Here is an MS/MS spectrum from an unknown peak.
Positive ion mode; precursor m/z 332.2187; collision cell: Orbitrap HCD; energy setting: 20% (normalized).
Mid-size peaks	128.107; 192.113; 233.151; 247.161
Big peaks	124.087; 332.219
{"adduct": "[M+H]+", "formula": "C16H25N7O", "smiles": "CCn1nc(C)c(CNCC2CCC(c3nc(C4CC4)n[nH]3)O2)n1"}
